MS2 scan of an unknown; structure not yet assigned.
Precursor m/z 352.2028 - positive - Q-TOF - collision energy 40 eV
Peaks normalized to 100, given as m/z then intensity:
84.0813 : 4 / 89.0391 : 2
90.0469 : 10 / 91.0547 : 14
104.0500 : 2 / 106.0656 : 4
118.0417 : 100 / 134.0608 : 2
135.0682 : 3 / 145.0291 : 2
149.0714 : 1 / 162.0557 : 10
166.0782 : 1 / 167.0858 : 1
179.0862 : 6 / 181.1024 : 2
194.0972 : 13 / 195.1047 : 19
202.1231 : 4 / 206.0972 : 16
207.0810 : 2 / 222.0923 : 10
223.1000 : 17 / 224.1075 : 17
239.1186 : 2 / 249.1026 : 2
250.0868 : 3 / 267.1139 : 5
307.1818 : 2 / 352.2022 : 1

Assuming [M+H]+, what neutral mass results? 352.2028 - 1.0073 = 351.1955 Da.
Within 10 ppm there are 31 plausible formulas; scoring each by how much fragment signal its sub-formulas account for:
C12H27FN7O2P +2.1 ppm, 83%
C21H25N3O2 +2.4 ppm, 100%
C11H23F2N9O2 +3.5 ppm, 79%
C16H26ClN7 +4.8 ppm, 74%
C14H22FN9O +6.8 ppm, 87%
Under C21H25N3O2, m/z 162.0557 reads as C9H8NO2+; under C14H22FN9O it has no valid formula.
Top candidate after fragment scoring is C21H25N3O2 at +2.4 ppm with RDBE 11.
Key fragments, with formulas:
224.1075 C15H14NO+, loss of C6H12N2O
223.1000 C15H13NO+, loss of C6H13N2O
222.0923 C15H12NO+, loss of C6H14N2O
206.0972 C15H12N+, loss of C6H14N2O2
195.1047 C14H13N+, loss of C7H13N2O2
194.0972 C14H12N+, loss of C7H14N2O2
162.0557 C9H8NO2+, loss of C12H18N2
91.0547 C7H7+, loss of C14H19N3O2; benzyl/tropylium
90.0469 C7H6+, loss of C14H20N3O2
Substructure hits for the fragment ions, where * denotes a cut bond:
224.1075 *Cc1ccc(C(=O)NC(*)c2ccccc2)cc1
223.1000 *Cc1ccc(C(=O)NC(*)c2ccccc2)cc1
222.0923 *Cc1ccc(C(=O)NC(*)c2ccccc2)cc1
162.0557 *C(=O)NC(C(*)=O)c1ccccc1
Hence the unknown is NC(=O)C(NC(=O)c1ccc(CN2CCCCC2)cc1)c1ccccc1, corresponding to C21H25N3O2.
No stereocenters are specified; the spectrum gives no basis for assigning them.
